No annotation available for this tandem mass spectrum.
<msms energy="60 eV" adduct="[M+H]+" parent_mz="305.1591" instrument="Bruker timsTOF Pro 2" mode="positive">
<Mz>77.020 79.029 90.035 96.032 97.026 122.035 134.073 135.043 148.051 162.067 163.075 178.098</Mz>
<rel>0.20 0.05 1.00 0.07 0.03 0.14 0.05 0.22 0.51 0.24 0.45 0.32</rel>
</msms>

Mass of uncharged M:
304.1511
Formula, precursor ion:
C13H20F3N4O+
Peak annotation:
178.098 C9H12N3O+; 162.067 C8H8N3O+; 148.051 C7H6N3O+; 122.035 C5H4N3O+; 79.029 C4H3N2+; 77.020 C3H3F2+
m/z 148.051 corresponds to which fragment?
C7H6N3O+
How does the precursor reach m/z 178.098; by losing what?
C4H8F3N
Give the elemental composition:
C13H19F3N4O
Equivalents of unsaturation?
5
Anyone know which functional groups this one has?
urea; trifluoromethyl
Give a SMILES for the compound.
CN(CCC(F)(F)F)C(=O)Nc1ccc(C(C)(C)C)nn1
